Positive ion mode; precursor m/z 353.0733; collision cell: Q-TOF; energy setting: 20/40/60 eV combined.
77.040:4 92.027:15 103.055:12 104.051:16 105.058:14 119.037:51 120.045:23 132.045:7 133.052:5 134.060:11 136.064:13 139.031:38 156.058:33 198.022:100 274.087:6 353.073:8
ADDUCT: [M+H]+
NEUTRAL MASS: 352.0648
FORMULA: C16H17ClN2O3S
DIAGNOSTIC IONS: 77.040 = phenyl
NAME: N-[2-(4-chlorophenyl)ethyl]-2-methanesulfonamidobenzamide
SMILES: c1cc(CCNC(=O)c2ccccc2NS(C)(=O)=O)ccc1Cl
